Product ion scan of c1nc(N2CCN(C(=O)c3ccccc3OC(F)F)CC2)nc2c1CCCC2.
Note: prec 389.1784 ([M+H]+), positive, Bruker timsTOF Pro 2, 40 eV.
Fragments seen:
MINOR (below 5%)	121.0289, 176.1189, 194.0619, 217.1455, 229.1455, 249.1517
INTERMEDIATE (5-30%)	95.0298, 123.0248
DOMINANT (above 30% of base peak)	171.0257, 202.1344
